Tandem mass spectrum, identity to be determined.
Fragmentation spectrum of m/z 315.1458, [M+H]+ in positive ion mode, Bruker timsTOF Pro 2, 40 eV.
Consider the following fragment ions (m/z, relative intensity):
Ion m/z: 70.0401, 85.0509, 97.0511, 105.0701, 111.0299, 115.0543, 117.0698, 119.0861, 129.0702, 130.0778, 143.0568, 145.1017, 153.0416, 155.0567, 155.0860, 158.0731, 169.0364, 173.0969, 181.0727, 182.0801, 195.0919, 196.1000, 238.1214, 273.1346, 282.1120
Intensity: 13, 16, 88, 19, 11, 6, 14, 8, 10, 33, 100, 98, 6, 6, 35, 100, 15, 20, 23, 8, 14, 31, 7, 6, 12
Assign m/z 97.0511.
C3H5N4+
Which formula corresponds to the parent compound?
C16H18N4O3
RDBE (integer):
10
What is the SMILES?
Cc1ccc(C2CC2C(=O)Nc2ncn(CC(=O)O)n2)cc1C
